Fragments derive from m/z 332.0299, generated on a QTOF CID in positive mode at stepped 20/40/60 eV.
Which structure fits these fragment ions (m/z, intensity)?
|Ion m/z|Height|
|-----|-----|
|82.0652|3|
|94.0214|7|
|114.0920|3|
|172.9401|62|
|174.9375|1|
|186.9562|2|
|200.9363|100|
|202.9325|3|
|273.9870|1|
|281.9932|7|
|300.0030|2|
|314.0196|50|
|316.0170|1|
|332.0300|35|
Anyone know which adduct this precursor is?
[M+H]+
Molecular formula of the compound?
C13H15BrFNO3
SMILES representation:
COC1CC(CO)N(C(=O)c2cc(F)cc(Br)c2)C1
